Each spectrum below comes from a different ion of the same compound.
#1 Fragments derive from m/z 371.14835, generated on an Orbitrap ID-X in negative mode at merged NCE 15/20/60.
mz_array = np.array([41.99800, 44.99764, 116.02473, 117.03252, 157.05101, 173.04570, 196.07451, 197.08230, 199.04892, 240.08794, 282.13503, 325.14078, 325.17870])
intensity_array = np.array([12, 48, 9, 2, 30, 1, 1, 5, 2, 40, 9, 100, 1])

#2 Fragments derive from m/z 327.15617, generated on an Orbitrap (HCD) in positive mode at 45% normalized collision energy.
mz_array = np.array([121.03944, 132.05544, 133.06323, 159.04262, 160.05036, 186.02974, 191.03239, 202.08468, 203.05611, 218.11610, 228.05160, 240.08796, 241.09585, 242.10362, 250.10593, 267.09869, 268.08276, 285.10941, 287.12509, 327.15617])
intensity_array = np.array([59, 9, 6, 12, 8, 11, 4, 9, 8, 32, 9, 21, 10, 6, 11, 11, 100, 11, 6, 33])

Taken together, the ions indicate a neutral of 326.1501 from 371.14835 as [M+HCOO]-, 326.1489 from 327.15617 as [M+H]+.
{"formula": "C16H18N6O2", "fragments": "from the [M+H]+ precursor, 268.08276 C13H10N5O2+, 267.09869 C13H11N6O+, 240.08796 C12H10N5O+, 218.11610 C11H14N4O+, 159.04262 C8H5N3O+", "smiles": "CC(C)NC(=O)Cc1nnc2cc(-c3nc(C4CC4)no3)ccn12", "name": "2-[7-(3-CYCLOPROPYL-1,2,4-OXADIAZOL-5-YL)-[1,2,4]TRIAZOLO[4,3-A]PYRIDIN-3-YL]-N-(PROPAN-2-YL)ACETAMIDE"}
